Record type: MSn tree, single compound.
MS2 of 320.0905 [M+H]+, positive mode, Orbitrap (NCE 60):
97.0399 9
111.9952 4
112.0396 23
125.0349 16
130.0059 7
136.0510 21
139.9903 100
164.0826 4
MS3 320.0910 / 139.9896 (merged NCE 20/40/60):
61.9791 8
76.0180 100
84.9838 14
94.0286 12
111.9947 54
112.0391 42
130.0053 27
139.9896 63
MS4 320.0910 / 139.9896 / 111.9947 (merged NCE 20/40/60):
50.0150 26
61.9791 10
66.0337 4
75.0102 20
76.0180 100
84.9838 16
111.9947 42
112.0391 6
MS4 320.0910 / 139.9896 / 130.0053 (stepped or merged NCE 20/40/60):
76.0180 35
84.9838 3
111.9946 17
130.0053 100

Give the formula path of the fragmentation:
C14H15ClN5O2+, minus C8H12N4O gives C6H3ClNO+, minus CO gives C5H3ClN+
FORMULA: C14H14ClN5O2
SMILES: O=C(NCCCNC(=O)c1cccnc1Cl)c1cnccn1
